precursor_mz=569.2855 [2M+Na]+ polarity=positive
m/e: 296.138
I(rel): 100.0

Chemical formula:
C15H19N3O2
Identify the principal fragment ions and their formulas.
296.138 C15H19N3NaO2+
Instrument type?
Bruker timsTOF Pro 2
Energy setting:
40 eV
CCS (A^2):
249.7
